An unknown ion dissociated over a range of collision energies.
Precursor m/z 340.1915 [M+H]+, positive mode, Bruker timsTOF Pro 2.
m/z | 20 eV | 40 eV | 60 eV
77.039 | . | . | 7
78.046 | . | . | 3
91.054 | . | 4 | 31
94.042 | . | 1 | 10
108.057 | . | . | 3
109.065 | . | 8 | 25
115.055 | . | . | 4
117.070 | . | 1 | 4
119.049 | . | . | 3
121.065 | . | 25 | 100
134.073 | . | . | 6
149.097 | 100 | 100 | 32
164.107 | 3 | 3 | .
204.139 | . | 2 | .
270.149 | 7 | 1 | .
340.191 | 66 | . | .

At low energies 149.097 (C10H13O+) dominates the spectrum; 121.065 (C8H9O+) does so at high energies.
Fragments	149.097 C10H13O+, 121.065 C8H9O+, 109.065 C7H9O+, 94.042 C6H6O+, 91.054 C7H7+
Formula	C21H25NO3
Name	2-(4-methoxyphenyl)-2-methyl-1-(2-phenylmorpholin-4-yl)propan-1-one
Smiles	COc1ccc(C(C)(C)C(=O)N2CCOC(c3ccccc3)C2)cc1
